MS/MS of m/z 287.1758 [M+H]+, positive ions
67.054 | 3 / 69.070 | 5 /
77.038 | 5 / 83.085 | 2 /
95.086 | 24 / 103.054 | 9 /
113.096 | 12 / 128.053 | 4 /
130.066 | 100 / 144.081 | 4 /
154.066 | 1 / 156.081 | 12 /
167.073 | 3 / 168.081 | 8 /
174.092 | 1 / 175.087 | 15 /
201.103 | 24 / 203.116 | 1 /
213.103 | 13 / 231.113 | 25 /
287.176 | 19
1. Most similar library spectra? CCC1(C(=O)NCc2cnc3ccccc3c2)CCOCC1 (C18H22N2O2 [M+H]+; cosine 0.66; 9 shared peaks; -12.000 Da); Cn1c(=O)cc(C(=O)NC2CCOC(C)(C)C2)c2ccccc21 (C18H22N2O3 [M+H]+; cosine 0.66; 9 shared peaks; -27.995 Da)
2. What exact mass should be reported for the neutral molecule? 286.1681
3. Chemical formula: C17H22N2O2
4. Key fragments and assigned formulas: 231.113 C13H15N2O2+, 201.103 C12H13N2O+, 175.087 C10H11N2O+, 130.066 C9H8N+, 95.086 C7H11+
5. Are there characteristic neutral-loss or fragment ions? 77.038 = phenyl
6. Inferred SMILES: CC1(C)CC(NC(=O)Cn2ccc3ccccc32)CCO1
7. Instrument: Bruker timsTOF Pro 2
8. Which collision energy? 20/40/60 eV combined
9. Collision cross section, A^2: 163.6
